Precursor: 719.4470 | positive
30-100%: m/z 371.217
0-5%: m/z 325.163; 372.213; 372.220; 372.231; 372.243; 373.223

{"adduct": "[2M+Na]+", "neutral_mass": "348.2274", "formula": "C17H28N6O2", "fragments": "371.217 C17H28N6NaO2+", "instrument": "Bruker timsTOF Pro 2", "collision_energy": "20 eV", "ccs": "255.7"}
